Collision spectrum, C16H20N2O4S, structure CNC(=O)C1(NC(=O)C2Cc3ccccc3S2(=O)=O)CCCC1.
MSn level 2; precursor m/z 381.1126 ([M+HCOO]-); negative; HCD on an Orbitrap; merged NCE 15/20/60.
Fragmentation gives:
41.9981 16 = CNO-
44.9978 9
124.0762 2 = C7H10NO-
131.0497 2 = C9H7O-
138.0429 3 = C6H6N2O2-
141.0010 13 = C6H5O2S-
146.0605 3 = C9H8NO-
147.0922 4 = C9H11N2-
167.0168 9 = C8H7O2S-
167.0822 47 = C8H11N2O2-
175.0871 3 = C10H11N2O-
212.1075 3 = C14H14NO-
271.1447 58 = C16H19N2O2-
335.1069 100 = C16H19N2O4S-
